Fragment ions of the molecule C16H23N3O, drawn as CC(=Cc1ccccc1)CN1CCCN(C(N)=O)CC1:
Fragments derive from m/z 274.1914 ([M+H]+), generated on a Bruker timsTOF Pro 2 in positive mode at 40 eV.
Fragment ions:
s (> 30 %)	91.055 [C7H7+]	131.086 [C10H11+]
m (5–30 %)	115.055 [C9H7+]	116.062 [C9H8+]	129.070 [C10H9+]
w (≤ 5 %)	103.054 [C8H7+]
